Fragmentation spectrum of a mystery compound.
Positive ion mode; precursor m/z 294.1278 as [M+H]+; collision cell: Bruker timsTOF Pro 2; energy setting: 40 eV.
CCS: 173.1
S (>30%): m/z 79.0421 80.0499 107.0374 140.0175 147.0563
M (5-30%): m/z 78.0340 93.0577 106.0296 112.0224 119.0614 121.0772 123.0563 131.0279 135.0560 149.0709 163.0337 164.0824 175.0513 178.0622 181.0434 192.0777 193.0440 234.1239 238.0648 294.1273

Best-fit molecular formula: C14H19N3O2S. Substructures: amide; thioether; pyridine. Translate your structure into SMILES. O=C(NC(C)(C)C)C1CSCN1C(=O)c1ccncc1.
